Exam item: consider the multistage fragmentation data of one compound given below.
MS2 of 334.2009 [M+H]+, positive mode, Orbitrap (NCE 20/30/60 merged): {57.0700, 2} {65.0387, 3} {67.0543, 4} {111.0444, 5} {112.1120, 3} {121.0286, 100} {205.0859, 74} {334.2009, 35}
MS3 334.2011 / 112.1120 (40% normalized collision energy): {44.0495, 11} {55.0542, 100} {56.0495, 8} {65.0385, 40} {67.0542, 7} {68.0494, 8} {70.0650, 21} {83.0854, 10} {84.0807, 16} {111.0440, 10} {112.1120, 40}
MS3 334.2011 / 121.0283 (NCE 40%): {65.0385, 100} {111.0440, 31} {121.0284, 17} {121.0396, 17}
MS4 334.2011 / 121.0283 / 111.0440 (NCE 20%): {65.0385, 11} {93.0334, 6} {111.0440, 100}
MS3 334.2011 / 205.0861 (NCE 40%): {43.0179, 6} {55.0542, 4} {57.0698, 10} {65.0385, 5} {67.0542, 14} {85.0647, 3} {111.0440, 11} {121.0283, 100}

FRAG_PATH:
C19H28NO4+, minus C12H14O4 gives C7H14N+
C19H28NO4+, minus C12H23NO2 gives C7H5O2+
C19H28NO4+, minus C7H15NO gives C12H13O3+
1. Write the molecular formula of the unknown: C19H27NO4
2. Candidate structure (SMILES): CC1(CO)CCCN(C(=O)c2ccc(OC3CCOCC3)cc2)C1
